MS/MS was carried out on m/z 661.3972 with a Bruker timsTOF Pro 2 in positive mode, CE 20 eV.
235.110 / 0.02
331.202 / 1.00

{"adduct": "[2M+H]+", "formula": "C19H26N2O3", "fragments": "331.202 C19H27N2O3+", "smiles": "O=C(COc1cccc(N2CCCC2=O)c1)NC1CCCCCC1"}
